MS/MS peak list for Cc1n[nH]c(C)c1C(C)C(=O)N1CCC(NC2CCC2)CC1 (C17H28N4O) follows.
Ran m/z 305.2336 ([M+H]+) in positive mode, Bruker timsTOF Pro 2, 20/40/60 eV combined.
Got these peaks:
Abundant [over 30%]	123.092 [C7H11N2+],305.234 [C17H29N4O+]
Less abundant [5 to 30%]	84.081 [C5H10N+],151.088 [C8H11N2O+],155.155 [C9H19N2+],222.161 [C12H20N3O+],234.161 [C13H20N3O+]
Low abundance [up to 5%]	82.066 [C5H8N+],177.140 [C11H17N2+],251.188 [C13H23N4O+]
